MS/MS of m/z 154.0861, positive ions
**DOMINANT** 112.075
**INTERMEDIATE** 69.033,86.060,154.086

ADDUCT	[M+H-H2O]+
FORMULA	C8H13NO3
RDBE	3
SMILES	CC(CC(=O)O)N1CCCC1=O
INSTRUMENT	Orbitrap ID-X
COLLISION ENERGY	15% (normalized)
